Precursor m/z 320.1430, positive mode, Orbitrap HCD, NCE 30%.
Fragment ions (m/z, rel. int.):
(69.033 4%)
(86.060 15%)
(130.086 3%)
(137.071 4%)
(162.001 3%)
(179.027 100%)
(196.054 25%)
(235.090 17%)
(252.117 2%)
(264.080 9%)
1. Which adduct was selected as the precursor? [M+H]+
2. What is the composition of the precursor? C16H22N3O2S+
3. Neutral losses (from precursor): C4H8 (butene) to 264.080
4. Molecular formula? C16H21N3O2S
5. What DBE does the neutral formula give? 8
6. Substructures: amide, aniline nitrogen, benzene ring
7. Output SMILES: CC(C)(C)NC(=O)c1ccc(NC(=S)NC(=O)C2CC2)cc1
